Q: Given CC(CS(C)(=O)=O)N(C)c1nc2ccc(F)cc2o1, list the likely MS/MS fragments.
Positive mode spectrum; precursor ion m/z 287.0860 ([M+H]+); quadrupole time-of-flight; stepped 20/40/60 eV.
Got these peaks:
mz:83.0298 rel:0.05, mz:97.0328 rel:0.03, mz:98.0402 rel:0.03, mz:109.0326 rel:0.03 ion:C3H9O2S+, mz:111.0244 rel:0.02,
mz:121.0321 rel:0.07 ion:C4H9O2S+, mz:137.0276 rel:0.04, mz:138.0352 rel:0.05 ion:C7H5FNO+, mz:152.0397 rel:0.20, mz:165.0465 rel:0.10 ion:C8H6FN2O+,
mz:166.0545 rel:0.20, mz:167.0618 rel:0.39 ion:C8H8FN2O+, mz:193.0776 rel:0.05 ion:C10H10FN2O+, mz:207.0930 rel:0.05 ion:C11H12FN2O+, mz:287.0865 rel:1.00 ion:C12H16FN2O3S+
CCS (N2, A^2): 158.4
